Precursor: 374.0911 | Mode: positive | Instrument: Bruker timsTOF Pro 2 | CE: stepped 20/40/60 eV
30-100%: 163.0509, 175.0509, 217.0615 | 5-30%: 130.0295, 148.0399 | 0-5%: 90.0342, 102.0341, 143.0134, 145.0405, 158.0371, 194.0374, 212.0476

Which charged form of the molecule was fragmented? [M+H]+. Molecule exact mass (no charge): 373.0829. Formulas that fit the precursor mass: C18H16ClN3O4 (+2.4 ppm), C12H25ClN3O2PS2 (+6.4 ppm), C14H12FN9OS (-8.4 ppm); 133 CHNOPSFCl formulas within 10 ppm. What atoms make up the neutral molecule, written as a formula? C18H16ClN3O4. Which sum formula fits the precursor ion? C18H17ClN3O4+. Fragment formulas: 217.0615 C11H9N2O3+; 175.0509 C9H7N2O2+; 163.0509 C8H7N2O2+; 148.0399 C8H6NO2+; 130.0295 C8H4NO+; 102.0341 C7H4N+. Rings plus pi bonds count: 12. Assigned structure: COc1ccc(Cl)cc1NC(=O)CCn1[nH]c(=O)c2ccccc2c1=O.
